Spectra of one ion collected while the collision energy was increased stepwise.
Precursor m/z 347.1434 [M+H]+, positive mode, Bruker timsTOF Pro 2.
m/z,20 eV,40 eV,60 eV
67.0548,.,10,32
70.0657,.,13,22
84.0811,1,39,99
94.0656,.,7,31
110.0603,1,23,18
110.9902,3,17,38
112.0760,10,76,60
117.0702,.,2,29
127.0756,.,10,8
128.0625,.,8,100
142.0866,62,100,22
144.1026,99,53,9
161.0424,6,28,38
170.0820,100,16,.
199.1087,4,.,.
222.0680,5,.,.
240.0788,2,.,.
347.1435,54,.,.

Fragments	170.0820 C8H12NO3+, 161.0424 C10H9S+, 144.1026 C7H14NO2+, 142.0866 C7H12NO2+, 127.0756 C7H11O2+, 112.0760 C6H10NO+, 110.0603 C6H8NO+, 94.0656 C6H8N+
Formula	C18H22N2O3S
Name	methyl 1-{[2-(1-benzothiophen-3-yl)ethyl]carbamoyl}piperidine-4-carboxylate
Smiles	COC(=O)C1CCN(C(=O)NCCc2csc3ccccc23)CC1
